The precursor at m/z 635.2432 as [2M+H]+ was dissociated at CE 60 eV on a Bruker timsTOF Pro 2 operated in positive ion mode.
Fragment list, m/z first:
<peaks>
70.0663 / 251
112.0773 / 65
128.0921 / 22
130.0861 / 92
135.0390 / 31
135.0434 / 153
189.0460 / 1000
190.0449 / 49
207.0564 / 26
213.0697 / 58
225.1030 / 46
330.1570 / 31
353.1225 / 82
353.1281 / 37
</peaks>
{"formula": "C16H16FN3O3", "fragments": "189.0460 C10H6FN2O+, 130.0861 C6H12NO2+, 112.0773 C6H10NO+, 70.0663 C4H8N+", "diagnostic_ions": "70.0663 = pyrrolinium (proline/pyrrolidine immonium)", "smiles": "CC(=O)N1CCC(OC(=O)c2c[nH]nc2-c2ccc(F)cc2)C1"}
